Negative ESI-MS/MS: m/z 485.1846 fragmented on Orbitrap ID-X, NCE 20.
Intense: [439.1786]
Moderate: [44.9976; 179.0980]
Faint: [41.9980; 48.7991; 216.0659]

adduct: [M+HCOO]-
neutral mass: 440.1860
formula: C23H25FN4O4
fragments: 439.1786 C23H24FN4O4-
smiles: C1CN(C(=O)NC2CC(=O)N(c3ccc4c(c3)OCCO4)C2)CCN1c1ccc(F)cc1
